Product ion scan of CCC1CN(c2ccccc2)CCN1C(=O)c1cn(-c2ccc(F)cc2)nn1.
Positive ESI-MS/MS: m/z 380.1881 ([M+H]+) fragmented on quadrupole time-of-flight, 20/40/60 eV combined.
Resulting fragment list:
95.0298 / 7;
104.0504 / 7;
106.0660 / 4;
109.0458 / 8;
122.0428 / 9;
124.0578 / 12;
132.0818 / 18;
134.0412 / 6;
135.0497 / 4;
136.0702 / 18;
146.0419 / 4;
148.0568 / 5;
160.1020 / 12;
162.0455 / 20;
164.0518 / 100;
189.1394 / 41;
192.0830 / 9;
229.1344 / 12;
352.1825 / 7;
380.1886 / 23
CCS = 199.2
